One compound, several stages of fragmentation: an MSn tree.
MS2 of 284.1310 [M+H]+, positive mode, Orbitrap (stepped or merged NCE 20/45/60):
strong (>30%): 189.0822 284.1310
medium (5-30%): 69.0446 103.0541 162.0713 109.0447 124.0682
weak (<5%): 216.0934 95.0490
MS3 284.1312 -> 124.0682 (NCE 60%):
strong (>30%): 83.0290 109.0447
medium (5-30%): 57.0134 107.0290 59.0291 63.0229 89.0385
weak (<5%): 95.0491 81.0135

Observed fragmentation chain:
C15H15FN5+ -(C7H6N5)-> C8H9F+
Question: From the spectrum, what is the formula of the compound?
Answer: C15H14FN5
Question: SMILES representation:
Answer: CCc1cc(Nc2cc(-n3ccnc3)ncn2)ccc1F
